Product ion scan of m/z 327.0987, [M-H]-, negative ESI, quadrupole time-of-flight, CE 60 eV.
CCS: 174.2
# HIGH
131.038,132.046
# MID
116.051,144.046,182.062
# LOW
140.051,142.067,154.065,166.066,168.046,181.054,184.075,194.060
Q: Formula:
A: C17H16N2O5
Q: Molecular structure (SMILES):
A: CN(CC(=O)O)C(=O)c1occc1CN1C(=O)Cc2ccccc21
